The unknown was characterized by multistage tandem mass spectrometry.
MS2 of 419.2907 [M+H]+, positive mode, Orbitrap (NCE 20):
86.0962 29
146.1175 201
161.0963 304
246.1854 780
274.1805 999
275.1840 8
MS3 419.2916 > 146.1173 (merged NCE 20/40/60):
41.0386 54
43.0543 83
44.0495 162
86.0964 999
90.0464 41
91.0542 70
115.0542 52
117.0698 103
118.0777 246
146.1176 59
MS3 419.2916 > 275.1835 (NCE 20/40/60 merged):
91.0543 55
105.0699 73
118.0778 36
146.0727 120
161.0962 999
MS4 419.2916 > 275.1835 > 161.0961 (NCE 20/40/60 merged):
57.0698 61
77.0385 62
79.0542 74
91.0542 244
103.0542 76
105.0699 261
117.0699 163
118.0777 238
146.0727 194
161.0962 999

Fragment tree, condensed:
C24H39N2O4+ -(C17H23NO2)-> C7H16NO2+
Question: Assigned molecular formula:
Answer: C24H38N2O4
Question: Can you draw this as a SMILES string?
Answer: COC(=O)C(CC(C)C)NC(=O)C(CC(C)C)NC(=O)c1ccc(C(C)(C)C)cc1
